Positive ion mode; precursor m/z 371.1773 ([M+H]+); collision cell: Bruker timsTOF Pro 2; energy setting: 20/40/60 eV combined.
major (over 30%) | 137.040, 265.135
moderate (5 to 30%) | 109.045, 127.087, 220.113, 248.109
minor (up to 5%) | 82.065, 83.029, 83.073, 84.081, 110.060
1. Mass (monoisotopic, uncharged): 370.1693
2. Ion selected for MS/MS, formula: C21H24FN2O3+
3. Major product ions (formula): 265.135 C14H18FN2O2+, 137.040 C8H6FO+, 109.045 C7H6F+
4. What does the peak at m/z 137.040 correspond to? C8H6FO+
5. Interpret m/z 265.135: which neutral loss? C7H6O
6. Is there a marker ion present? 109.045 = fluorobenzyl; 84.081 = tetrahydropyridinium (piperidine type)
7. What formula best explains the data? C21H23FN2O3
8. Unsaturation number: 11
9. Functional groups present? amide, tertiary amine, benzene ring, piperidine, aryl fluoride
10. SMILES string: NC(=O)C1CCCN(Cc2cc(F)cc3c2OC(c2ccccc2)OC3)C1
